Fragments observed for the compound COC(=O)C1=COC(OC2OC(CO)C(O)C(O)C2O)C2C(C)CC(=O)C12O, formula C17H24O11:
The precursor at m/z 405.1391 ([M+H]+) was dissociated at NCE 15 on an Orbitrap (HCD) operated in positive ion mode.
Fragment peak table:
mz,rel_int,assignment
211.0605,100,C10H11O5+
229.0710,14,C10H13O6+
243.0866,79,C11H15O6+
